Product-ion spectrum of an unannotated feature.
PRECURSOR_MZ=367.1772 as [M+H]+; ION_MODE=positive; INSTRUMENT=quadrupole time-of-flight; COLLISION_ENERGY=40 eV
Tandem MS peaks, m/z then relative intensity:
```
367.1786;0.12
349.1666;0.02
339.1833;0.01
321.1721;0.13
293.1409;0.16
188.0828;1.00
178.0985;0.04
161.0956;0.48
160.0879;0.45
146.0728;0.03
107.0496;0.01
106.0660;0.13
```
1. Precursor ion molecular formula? C20H23N4O3+
2. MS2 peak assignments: 293.1409 C17H17N4O+; 188.0828 C10H10N3O+; 160.0879 C9H10N3+
3. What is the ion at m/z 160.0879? C9H10N3+
4. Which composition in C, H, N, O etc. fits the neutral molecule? C20H22N4O3
5. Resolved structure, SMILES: Cc1cc(C(=O)Nc2ccc(CC(C)C(=O)O)cc2)c2c(C)nn(C)c2n1
6. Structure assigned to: 2-methyl-3-(4-{1,3,6-trimethyl-1H-pyrazolo[3,4-b]pyridine-4-amido}phenyl)propanoic acid
